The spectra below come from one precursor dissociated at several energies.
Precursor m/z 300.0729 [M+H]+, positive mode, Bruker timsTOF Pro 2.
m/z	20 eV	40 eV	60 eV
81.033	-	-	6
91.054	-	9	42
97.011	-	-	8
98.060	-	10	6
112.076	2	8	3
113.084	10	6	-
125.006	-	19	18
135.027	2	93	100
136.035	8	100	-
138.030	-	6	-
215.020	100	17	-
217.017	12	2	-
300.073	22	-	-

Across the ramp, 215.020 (C9H11O2S2+) is the base peak at the low end and 135.027 (C8H7S+) at the high end.
MolecularFormula: C13H17NO3S2
Assigned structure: C=CCNC(=O)C(C)Sc1ccc(S(C)(=O)=O)cc1
Common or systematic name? 2-[(4-methanesulfonylphenyl)sulfanyl]-N-(prop-2-en-1-yl)propanamide
